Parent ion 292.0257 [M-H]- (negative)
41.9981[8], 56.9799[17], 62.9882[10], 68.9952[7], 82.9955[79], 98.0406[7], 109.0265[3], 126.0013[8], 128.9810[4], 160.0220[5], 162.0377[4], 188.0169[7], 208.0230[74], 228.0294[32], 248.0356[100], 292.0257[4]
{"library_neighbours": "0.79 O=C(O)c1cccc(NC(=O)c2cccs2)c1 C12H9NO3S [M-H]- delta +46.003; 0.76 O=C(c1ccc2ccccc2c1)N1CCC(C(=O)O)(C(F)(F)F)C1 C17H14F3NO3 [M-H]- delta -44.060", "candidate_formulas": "C11H10F3NO3S (-1.3 ppm), C8H8F5NO5 (+2.4 ppm), C14H9F2NO2S (+2.6 ppm); 26 CHNOPSFCl formulas within 5 ppm", "formula": "C11H10F3NO3S", "fragments": "248.0356 C10H9F3NOS-, 228.0294 C10H8F2NOS-, 208.0230 C7H5F3NO3-", "smiles": "O=C(c1cccs1)N1CCC(C(=O)O)(C(F)(F)F)C1", "instrument": "Orbitrap ID-X", "collision_energy": "stepped or merged NCE 15/20/60"}
